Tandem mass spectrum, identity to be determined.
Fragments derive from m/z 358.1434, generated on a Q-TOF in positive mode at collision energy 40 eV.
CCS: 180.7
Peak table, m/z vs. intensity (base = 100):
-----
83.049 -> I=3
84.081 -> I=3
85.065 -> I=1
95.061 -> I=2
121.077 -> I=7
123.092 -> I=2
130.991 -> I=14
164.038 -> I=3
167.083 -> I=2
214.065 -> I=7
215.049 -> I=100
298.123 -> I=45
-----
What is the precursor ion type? [M+H]+
Monoisotopic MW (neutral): 357.1358
Report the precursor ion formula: C15H24N3O5S+
Fragment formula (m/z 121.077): C7H9N2+
Name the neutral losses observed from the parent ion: C2H4O2 (acetic acid) to 298.123
Provide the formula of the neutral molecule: C15H23N3O5S
Rings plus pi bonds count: 6
Functional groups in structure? carboxylic acid; sulfonamide; piperidine; pyrazole
Which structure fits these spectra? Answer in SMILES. O=C(O)CC1CCCCN1S(=O)(=O)c1cnn(C2CCOCC2)c1
